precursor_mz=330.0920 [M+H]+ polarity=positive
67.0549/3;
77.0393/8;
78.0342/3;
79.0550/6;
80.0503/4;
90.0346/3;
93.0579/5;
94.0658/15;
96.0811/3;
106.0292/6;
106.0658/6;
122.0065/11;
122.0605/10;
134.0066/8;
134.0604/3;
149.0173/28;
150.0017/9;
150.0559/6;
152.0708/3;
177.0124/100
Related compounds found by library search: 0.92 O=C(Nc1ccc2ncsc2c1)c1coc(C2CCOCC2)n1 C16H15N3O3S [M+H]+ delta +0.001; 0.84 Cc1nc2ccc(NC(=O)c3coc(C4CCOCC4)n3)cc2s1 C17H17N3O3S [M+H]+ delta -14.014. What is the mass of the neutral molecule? 329.0834. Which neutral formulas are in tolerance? C14H20NO4PS (-1.0 ppm), C14H9F2N7O (+3.2 ppm), C16H15N3O3S (+4.0 ppm), C19H11F4N (+6.0 ppm); 72 CHNOPSFCl formulas within 10 ppm. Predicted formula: C16H15N3O3S. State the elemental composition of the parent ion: C16H16N3O3S+. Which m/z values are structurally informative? 77.0393 = phenyl. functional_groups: amide; benzene ring; thiazole. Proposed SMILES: O=C(Nc1ccc2scnc2c1)c1coc(C2CCOCC2)n1. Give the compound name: N-(1,3-benzothiazol-5-yl)-2-(oxan-4-yl)-1,3-oxazole-4-carboxamide. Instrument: Bruker timsTOF Pro 2. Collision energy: 60 eV.
